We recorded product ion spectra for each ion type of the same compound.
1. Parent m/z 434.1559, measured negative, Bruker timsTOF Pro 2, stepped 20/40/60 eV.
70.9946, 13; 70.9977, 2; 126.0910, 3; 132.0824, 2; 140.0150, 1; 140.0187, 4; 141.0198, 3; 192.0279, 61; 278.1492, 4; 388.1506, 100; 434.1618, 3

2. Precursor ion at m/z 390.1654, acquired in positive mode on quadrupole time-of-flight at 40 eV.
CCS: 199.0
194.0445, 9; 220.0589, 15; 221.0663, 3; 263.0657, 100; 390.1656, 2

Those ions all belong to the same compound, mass 389.1577 from 434.1559 as [M+HCOO]-; 389.1581 from 390.1654 as [M+H]+.
{"formula": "C20H24FN3O2S", "fragments": "from the [M+HCOO]- precursor, 388.1506 C20H23FN3O2S-, 192.0279 C10H7FNS-, 126.0910 C7H12NO-", "smiles": "Cc1nc(-c2ccc(F)cc2)sc1C(C)NC(=O)N1CCOC2(CCC2)C1", "name": "N-{1-[2-(4-fluorophenyl)-4-methyl-1,3-thiazol-5-yl]ethyl}-5-oxa-8-azaspiro[3.5]nonane-8-carboxamide"}
